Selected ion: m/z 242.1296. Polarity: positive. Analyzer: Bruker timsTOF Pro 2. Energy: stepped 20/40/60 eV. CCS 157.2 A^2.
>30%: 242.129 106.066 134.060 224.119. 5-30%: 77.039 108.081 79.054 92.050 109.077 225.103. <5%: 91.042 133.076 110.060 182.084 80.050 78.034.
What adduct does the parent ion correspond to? [M+H]+. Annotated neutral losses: H2O (water) to 224.119. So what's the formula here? C14H15N3O. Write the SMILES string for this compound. Cc1ccc(NC(=O)c2ccc(C)nc2C)nc1. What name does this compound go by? 2,6-dimethyl-N-(5-methylpyridin-2-yl)pyridine-3-carboxamide.
